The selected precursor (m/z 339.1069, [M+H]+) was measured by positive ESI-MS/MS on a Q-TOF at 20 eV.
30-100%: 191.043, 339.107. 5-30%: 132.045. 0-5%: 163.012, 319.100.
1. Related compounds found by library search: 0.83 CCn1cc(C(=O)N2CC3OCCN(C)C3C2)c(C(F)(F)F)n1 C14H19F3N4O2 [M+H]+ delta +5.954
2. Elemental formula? C15H13F3N4O2
3. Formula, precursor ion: C15H14F3N4O2+
4. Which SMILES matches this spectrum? CCn1cc(C(=O)NCc2nc3ccccc3o2)c(C(F)(F)F)n1
